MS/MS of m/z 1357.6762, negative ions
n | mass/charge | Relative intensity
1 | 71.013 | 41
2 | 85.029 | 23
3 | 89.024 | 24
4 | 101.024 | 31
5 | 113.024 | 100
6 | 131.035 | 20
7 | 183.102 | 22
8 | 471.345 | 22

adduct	[M-H]-
neutral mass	1358.6871
formula	C67H106O28
fragments	113.024 C5H5O3-, 101.024 C4H5O3-, 71.013 C3H3O2-
class	Lipids and lipid-like molecules > Prenol lipids > Terpene glycosides
groups	carboxylic acid; ester; alcohol; glycoside
smiles	C=CC(C)(O)CCC=C(C)C(=O)OC1CC2(C(=O)O)CCC3(C)C(=CCC4C5(C)CCC(OC6OC(COC7OCC(O)C(O)C7O)C(O)C(OC7OCC(O)C(O)C7O)C6OC6OC(CO)C(O)C(O)C6OC6OCC(O)C(O)C6O)C(C)(C)C5CCC43C)C2CC1(C)C
instrument	Orbitrap ID-X
collision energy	NCE 45%
